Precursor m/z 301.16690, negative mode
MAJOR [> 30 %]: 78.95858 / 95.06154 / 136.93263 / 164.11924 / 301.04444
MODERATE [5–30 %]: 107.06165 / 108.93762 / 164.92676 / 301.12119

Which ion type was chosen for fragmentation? [M-H]-
Which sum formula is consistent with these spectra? C16H22N4O2
Precursor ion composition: C16H21N4O2-
What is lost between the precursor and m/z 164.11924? C7H7NO2
Output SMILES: Cc1cc(C2CCCN(C(=O)NCCc3ccco3)C2)n[nH]1
MS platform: Orbitrap ID-X, MSn scans merged into one pseudo-MS2
Energy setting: merged NCE 20/30/40/60
